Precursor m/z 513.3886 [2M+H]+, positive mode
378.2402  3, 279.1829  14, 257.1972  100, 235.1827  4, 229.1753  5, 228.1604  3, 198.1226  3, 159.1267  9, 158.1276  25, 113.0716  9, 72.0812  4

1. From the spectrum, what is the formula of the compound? C12H24N4O2
2. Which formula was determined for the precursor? C24H49N8O4+
3. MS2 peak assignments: 257.1972 C12H25N4O2+, 198.1226 C9H16N3O2+, 158.1276 C7H16N3O+, 113.0716 C5H9N2O+, 72.0812 C4H10N+
4. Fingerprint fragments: 72.0812 = valine immonium
5. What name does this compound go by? 4-[(2S)-2-amino-3-methylbutanoyl]-N,N-dimethylpiperazine-1-carboxamide
6. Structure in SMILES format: CC(C)C(N)C(=O)N1CCN(C(=O)N(C)C)CC1
7. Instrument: Bruker timsTOF Pro 2
8. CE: stepped 20/40/60 eV
9. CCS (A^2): 218.7
